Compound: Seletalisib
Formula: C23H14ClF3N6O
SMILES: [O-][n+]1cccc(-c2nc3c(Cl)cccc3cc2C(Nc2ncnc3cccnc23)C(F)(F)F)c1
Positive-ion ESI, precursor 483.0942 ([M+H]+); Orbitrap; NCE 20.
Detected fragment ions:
<moz>483.094 147.066 319.024 443.081</moz>
<intensity>100 22 19 14</intensity>
<label>"C23H15ClF3N6O+" "C7H7N4+" "C16H7ClF3N2+" "C23H13ClFN6O+"</label>
